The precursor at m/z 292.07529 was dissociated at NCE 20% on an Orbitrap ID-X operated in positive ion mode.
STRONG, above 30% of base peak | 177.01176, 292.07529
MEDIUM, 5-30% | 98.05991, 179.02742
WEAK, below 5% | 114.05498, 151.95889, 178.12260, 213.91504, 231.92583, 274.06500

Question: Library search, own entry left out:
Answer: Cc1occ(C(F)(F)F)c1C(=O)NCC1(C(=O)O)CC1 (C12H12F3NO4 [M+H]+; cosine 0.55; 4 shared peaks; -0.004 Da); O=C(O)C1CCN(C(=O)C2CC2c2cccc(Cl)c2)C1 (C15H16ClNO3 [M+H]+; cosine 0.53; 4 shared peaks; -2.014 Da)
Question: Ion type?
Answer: [M+H]+
Question: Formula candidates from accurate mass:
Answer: C13H13N3O3S (+0.9 ppm), C13H11ClFN5 (-2.4 ppm), C11H15FNO5P (+2.8 ppm); 26 CHNOPSFCl formulas within 5 ppm
Question: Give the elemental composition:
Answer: C13H13N3O3S
Question: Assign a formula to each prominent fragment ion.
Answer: 179.02742 C8H7N2OS+; 177.01176 C8H5N2OS+; 98.05991 C5H8NO+
Question: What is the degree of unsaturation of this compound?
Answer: 9
Question: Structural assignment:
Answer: Cc1nsc2ncc(C(=O)N3CCC(C(=O)O)C3)cc12
